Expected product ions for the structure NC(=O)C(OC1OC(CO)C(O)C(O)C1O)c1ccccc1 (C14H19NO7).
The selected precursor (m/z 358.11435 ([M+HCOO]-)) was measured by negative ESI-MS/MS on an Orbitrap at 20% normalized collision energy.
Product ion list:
INTENSE (over 30%):
44.99807 [CHO2-]; 150.05611 [C8H8NO2-]; 161.04565 [C6H9O5-]; 312.10733
MODERATE (5 to 30%):
71.01382 [C3H3O2-]; 101.02453 [C4H5O3-]; 113.02454 [C5H5O3-]; 159.03012 [C6H7O5-]
